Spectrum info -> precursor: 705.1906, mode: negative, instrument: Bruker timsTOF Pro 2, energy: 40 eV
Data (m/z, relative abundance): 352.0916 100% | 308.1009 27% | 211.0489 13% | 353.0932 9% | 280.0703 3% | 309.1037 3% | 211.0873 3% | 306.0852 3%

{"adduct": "[2M-H]-", "formula": "C16H14F3N3O3", "fragments": "352.0916 C16H13F3N3O3-, 280.0703 C13H9F3N3O-, 211.0489 C10H6F3N2-", "groups": "carboxylic acid, amide, benzene ring, pyrrolidine, pyrazole, trifluoromethyl", "smiles": "O=C(O)C1CCCN1C(=O)c1ccc(-n2ccc(C(F)(F)F)n2)cc1"}
